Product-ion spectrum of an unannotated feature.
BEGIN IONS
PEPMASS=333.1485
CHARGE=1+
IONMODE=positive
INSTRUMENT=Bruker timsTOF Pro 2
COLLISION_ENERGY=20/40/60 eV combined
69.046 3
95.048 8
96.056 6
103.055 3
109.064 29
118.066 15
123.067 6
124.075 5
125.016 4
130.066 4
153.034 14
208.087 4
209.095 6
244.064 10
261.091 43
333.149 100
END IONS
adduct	[M+H]+
precursor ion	C17H22ClN4O+
fragments	261.091 C13H14ClN4+; 118.066 C8H8N+; 109.064 C7H9O+
formula	C17H21ClN4O
rdbe	9
smiles	CC1(C)COC(c2ccccc2Cl)CN1Cc1nccc(N)n1
